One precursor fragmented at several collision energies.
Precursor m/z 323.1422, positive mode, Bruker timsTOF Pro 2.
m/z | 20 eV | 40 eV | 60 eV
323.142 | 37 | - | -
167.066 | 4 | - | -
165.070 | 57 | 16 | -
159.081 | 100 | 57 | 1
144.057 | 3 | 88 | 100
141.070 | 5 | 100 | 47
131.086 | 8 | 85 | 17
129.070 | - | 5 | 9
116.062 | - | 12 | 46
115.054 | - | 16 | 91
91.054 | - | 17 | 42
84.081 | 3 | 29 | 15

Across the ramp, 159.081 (C11H11O+) is the base peak at the low end and 144.057 (C10H8O+) at the high end.
Name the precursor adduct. [M+H]+. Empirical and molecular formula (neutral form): C16H22N2O3S. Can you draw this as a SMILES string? Cc1ccccc1C1CC1C(=O)N1CCCC(S(N)(=O)=O)C1.
